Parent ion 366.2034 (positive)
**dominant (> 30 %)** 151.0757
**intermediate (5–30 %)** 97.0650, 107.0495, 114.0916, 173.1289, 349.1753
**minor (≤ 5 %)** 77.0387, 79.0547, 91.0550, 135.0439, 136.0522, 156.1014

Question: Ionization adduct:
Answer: [M+NH4]+
Question: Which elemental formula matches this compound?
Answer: C19H20N6O
Question: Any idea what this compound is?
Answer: 1-phenyl-N-[1-(pyrimidin-2-yl)piperidin-4-yl]-1H-pyrazole-4-carboxamide
Question: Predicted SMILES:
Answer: O=C(NC1CCN(c2ncccn2)CC1)c1cnn(-c2ccccc2)c1
Question: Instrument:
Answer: Bruker timsTOF Pro 2
Question: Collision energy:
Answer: stepped 20/40/60 eV
Question: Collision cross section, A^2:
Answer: 183.3
